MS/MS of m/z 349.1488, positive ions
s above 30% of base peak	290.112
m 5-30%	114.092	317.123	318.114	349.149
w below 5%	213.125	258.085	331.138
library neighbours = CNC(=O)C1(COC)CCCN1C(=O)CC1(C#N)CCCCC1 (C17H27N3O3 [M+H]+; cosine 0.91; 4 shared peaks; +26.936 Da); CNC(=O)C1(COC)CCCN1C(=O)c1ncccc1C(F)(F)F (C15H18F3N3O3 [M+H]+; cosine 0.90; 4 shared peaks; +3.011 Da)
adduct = [M+H]+
neutral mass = 348.1409
formula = C14H19F3N4O3
name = 2-(methoxymethyl)-N-methyl-1-{2-[3-(trifluoromethyl)-1H-pyrazol-1-yl]acetyl}pyrrolidine-2-carboxamide
smiles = CNC(=O)C1(COC)CCCN1C(=O)Cn1ccc(C(F)(F)F)n1
instrument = Bruker timsTOF Pro 2
collision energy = 20 eV
ccs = 167.5
